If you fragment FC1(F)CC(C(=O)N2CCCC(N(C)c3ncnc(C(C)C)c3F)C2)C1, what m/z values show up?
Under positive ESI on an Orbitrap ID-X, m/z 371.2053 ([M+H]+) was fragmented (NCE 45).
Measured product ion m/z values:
mz <- c(84.081, 99.024, 138.091, 154.103, 170.109, 182.098, 202.104, 371.206)
ab <- c(1.00, 0.03, 0.03, 0.06, 0.32, 0.24, 0.63, 0.04)
